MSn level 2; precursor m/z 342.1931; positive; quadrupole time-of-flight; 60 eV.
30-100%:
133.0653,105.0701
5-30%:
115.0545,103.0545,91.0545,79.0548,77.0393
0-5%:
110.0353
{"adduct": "[M+H]+", "formula": "C18H23N5O2", "smiles": "CCc1ccccc1C(=O)N1CCC(n2cnc(C(N)=O)c2N)CC1", "name": "5-amino-1-[1-(2-ethylbenzoyl)piperidin-4-yl]-1H-imidazole-4-carboxamide"}
